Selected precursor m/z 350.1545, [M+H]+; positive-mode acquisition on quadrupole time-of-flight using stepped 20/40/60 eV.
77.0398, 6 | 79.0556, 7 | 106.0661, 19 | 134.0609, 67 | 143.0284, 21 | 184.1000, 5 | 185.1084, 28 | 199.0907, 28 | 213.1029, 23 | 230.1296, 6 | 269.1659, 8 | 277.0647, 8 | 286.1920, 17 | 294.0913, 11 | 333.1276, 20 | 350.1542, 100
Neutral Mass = 349.1460
Candidate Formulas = C17H21ClFN5 (+0.8 ppm), C17H23N3O3S (+3.5 ppm), C19H21F2NO3 (-4.9 ppm), C12H21F2N7OS (-6.9 ppm); 58 CHNOPSFCl formulas within 10 ppm
Formula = C17H23N3O3S
Fragments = 333.1276 C17H21N2O3S+; 199.0907 C9H15N2OS+; 143.0284 C5H7N2OS+; 134.0609 C8H8NO+; 106.0661 C7H8N+
Neutral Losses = H3N (ammonia) to 333.1276
Diagnostic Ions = 77.0398 = phenyl
Smiles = Cc1nc(S(=O)(=O)Cc2cccc(C(N)=O)c2)n(CC(C)C)c1C
